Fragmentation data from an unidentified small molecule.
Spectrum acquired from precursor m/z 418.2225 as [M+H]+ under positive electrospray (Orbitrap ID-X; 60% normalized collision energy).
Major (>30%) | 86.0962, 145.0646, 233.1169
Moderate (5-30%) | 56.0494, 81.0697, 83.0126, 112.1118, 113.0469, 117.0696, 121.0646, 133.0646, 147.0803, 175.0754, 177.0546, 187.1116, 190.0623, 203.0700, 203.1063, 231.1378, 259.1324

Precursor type [M+H]+; M(neutral) = 418.2225 - 1.0073 = 417.2152 Da.
Candidates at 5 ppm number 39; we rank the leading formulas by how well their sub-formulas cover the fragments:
C23H31NO6 +0.2 ppm, 100%
C21H33F2NO3S +0.7 ppm, 95%
C16H31N7O4S -1.4 ppm, 92%
C17H32N5O5P +2.7 ppm, 92%
Best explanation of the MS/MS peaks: C23H31NO6 (+0.2 ppm, RDBE 9).
Peak-by-peak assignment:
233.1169 C14H17O3+, loss of C9H15NO3
203.0700 C12H11O3+, loss of C11H21NO3
187.1116 C13H15O+, loss of C10H17NO5
177.0546 C10H9O3+, loss of C13H23NO3
175.0754 C11H11O2+, loss of C12H21NO4
145.0646 C10H9O+, loss of C13H23NO5
86.0962 C5H12N+, loss of C18H20O6; leucine/isoleucine immonium
Annotation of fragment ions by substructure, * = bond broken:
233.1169 *Oc1ccc2c(CCCC)cc(=O)oc2c1C
177.0546 *Oc1ccc2c(*)cc(=O)oc2c1C
175.0754 *Cc1cc(=O)oc2c(C)c(*)ccc12
86.0962 *NC(*)CC(C)C
Our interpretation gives EiM07-16987 (C23H31NO6): CCCCc1cc(=O)oc2c(C)c(OC(C)C(=O)NC(CC(C)C)C(=O)O)ccc12
